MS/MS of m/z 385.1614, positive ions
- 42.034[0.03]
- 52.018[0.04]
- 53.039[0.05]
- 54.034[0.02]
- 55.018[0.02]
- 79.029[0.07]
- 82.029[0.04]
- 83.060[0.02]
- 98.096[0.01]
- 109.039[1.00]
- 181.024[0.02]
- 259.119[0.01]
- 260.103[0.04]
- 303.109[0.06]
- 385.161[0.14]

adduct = [M+H]+
formula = C18H20N6O4
precursor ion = C18H21N6O4+
fragments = 303.109 C14H15N4O4+; 109.039 C5H5N2O+; 79.029 C4H3N2+
smiles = Cn1cc(C(=O)NCC2CCN(C(=O)c3ncoc3-c3ccon3)CC2)cn1
instrument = Orbitrap ID-X, MSn scans merged into one pseudo-MS2
collision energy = merged NCE 20/30/40/60
